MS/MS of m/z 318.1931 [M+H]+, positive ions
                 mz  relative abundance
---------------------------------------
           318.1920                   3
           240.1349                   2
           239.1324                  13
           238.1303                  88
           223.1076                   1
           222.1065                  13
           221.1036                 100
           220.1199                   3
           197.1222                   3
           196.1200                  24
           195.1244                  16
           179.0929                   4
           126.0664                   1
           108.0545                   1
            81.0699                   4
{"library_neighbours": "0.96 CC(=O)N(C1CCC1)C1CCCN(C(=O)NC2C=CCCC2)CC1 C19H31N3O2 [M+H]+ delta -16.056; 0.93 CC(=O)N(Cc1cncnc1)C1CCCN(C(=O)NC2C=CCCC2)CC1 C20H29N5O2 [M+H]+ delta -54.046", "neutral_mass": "317.1852", "formula": "C16H23N5O2", "name": "N-(cyclohex-2-en-1-yl)-3-(3-acetamido-1H-pyrazol-1-yl)pyrrolidine-1-carboxamide", "smiles": "CC(=O)Nc1ccn(C2CCN(C(=O)NC3C=CCCC3)C2)n1", "instrument": "Bruker timsTOF Pro 2", "collision_energy": "20 eV", "ccs": "172.3"}
